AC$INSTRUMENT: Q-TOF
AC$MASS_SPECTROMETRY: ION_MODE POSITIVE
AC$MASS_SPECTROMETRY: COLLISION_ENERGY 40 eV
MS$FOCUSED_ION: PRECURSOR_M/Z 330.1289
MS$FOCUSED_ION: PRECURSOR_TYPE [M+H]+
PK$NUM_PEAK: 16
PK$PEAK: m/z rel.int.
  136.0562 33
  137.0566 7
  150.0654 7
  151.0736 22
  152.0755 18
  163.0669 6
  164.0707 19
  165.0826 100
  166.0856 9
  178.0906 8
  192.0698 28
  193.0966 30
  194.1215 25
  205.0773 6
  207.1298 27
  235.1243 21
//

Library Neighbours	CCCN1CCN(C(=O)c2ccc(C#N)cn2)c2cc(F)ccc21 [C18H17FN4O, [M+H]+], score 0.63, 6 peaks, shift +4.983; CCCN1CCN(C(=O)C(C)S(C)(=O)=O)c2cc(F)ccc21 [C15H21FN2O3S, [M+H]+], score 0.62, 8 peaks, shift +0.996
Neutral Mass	329.1209
Formula	C14H20FN3O3S
Fragments	235.1243 C13H16FN2O+; 207.1298 C12H16FN2+; 205.0773 C11H10FN2O+; 165.0826 C9H10FN2+; 163.0669 C9H8FN2+; 136.0562 C8H7FN+
Name	2-(7-fluoro-4-propyl-1,2,3,4-tetrahydroquinoxalin-1-yl)-N-methyl-2-oxoethane-1-sulfonamide
Smiles	CCCN1CCN(C(=O)CS(=O)(=O)NC)c2cc(F)ccc21
